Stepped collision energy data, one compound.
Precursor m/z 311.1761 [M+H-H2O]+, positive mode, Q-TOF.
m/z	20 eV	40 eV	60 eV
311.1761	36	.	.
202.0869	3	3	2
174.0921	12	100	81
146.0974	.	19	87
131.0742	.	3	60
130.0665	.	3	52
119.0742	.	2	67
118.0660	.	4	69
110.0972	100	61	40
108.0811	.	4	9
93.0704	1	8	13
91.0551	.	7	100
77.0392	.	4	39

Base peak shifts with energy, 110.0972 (C7H12N+) first, then 91.0551 (C7H7+) at the top of the ramp.
Deduce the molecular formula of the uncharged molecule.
C19H24N2O3
Structure, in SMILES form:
O=C(Cc1cccc(N2CCCC2=O)c1)N1CCC(O)(C2CC2)C1
